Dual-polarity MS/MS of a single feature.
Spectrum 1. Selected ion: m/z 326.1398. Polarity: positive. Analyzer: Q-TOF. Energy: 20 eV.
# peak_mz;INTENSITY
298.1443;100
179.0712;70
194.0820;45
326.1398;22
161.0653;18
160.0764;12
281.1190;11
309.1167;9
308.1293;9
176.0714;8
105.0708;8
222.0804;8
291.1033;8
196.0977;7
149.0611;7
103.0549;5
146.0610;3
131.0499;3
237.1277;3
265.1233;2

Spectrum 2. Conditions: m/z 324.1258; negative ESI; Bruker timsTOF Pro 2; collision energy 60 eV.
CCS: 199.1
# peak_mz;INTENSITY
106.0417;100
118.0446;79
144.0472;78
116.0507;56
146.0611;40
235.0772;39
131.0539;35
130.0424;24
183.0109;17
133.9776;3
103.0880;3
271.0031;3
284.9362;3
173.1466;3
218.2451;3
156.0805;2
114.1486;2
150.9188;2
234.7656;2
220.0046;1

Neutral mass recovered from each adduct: 325.1325 from 326.1398 as [M+H]+; 325.1331 from 324.1258 as [M-H]-.
1. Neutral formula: C19H19NO4
2. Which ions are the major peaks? from the [M+H]+ precursor, 308.1293 C19H18NO3+, 298.1443 C18H20NO3+, 194.0820 C10H12NO3+, 179.0712 C10H11O3+, 160.0764 C10H10NO+
3. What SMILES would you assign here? COc1cc(C(=O)O)ccc1CCNC(=O)C1Cc2ccccc21
4. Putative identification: 4-[2-({bicyclo[4.2.0]octa-1,3,5-trien-7-yl}formamido)ethyl]-3-methoxybenzoic acid
